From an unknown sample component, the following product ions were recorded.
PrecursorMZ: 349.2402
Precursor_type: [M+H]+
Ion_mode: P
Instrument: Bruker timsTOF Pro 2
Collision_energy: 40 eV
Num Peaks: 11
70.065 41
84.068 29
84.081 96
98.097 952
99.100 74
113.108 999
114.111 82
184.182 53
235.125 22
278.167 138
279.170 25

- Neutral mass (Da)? 348.2325
- Which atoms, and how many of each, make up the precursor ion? C19H30FN4O+
- Give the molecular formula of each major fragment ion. 278.167 C15H21FN3O+, 184.182 C10H22N3+, 113.108 C6H13N2+, 98.097 C6H12N+, 84.081 C5H10N+
- m/z 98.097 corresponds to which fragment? C6H12N+
- Neutral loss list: C4H9N (pyrrolidine) to 278.167
- What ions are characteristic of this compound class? 70.065 = pyrrolinium (proline/pyrrolidine immonium)
- Elemental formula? C19H29FN4O
- Sum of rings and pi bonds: 7
- Groups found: tertiary amine, urea, benzene ring, piperazine, pyrrolidine, aryl fluoride
- Any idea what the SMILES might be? O=C(NCCc1ccc(F)cc1)N1CCN(CCN2CCCC2)CC1
- Can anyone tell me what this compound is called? N-[2-(4-fluorophenyl)ethyl]-4-[2-(pyrrolidin-1-yl)ethyl]piperazine-1-carboxamide
